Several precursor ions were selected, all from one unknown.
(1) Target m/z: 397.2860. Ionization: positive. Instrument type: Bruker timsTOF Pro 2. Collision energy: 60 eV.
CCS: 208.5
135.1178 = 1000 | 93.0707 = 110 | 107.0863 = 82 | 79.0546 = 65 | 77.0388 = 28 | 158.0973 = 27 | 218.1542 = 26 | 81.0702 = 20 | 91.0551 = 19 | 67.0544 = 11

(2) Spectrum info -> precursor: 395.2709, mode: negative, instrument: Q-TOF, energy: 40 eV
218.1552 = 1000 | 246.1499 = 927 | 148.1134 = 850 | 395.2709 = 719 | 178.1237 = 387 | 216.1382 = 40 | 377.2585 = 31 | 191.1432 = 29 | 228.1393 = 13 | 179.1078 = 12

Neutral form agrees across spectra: 396.2787 from 397.2860 as [M+H]+, 396.2782 from 395.2709 as [M-H]-.
- Empirical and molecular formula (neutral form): C25H36N2O2
- Note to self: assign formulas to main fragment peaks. from the [M+H]+ precursor, 135.1178 C10H15+, 107.0863 C8H11+, 93.0707 C7H9+, 79.0546 C6H7+
- Structure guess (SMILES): c1ccc(C(C)C)c(NC(=O)CCCNC(=O)C23CC4CC(CC(C4)C2)C3)c1C
